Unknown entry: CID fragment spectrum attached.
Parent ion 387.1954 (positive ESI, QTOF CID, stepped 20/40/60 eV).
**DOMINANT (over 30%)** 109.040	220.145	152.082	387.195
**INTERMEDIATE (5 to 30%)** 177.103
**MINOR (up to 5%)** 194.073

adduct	[M+H]+
formula	C21H27ClN4O
groups	amide, tertiary amine, benzene ring, pyrazole, aryl chloride
smiles	Cc1c(C(=O)NCCN2CCc3c(Cl)cccc3C2)cnn1C1CCCC1
